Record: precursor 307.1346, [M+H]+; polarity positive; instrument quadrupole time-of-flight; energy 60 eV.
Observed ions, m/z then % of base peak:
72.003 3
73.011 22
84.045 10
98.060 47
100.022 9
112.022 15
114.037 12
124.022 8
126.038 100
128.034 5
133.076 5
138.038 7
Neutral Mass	306.1263
Precursor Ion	C13H19N6OS+
Fragments	126.038 C6H8NS+, 112.022 C5H6NS+, 98.060 C5H8NO+
Formula	C13H18N6OS
Rdbe	8
Groups	tertiary amine; morpholine; thiazole
Smiles	Cc1csc(C2CN(Cc3nnnn3C3CC3)CCO2)n1
